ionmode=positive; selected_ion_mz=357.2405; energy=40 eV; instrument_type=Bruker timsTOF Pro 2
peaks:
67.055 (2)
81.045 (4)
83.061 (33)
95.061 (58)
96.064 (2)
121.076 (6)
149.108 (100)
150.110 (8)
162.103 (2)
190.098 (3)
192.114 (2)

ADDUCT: [M+H]+
FORMULA: C19H28N6O
SMILES: c1cc(CNCC2CCC(c3nc(C4CC4)n[nH]3)O2)n(CC2CCC2)n1
